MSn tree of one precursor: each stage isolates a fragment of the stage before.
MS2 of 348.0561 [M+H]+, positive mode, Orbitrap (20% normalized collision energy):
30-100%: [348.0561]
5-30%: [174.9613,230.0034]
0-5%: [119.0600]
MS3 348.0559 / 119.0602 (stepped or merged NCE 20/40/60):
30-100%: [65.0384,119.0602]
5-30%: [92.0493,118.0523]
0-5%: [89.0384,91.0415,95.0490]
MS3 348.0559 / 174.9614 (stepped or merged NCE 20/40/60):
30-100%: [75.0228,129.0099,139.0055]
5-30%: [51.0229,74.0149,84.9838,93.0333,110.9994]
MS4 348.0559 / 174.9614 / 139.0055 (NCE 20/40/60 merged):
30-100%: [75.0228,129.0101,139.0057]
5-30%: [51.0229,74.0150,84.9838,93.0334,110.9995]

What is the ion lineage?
C16H15ClN3O2S+, minus C9H8ClNO2S gives C7H7N2+
C16H15ClN3O2S+, minus C10H11N3 gives C6H4ClO2S+
1. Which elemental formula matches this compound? C16H14ClN3O2S
2. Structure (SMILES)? O=S(=O)(c1ccccc1Cl)N1CC(n2cnc3ccccc32)C1
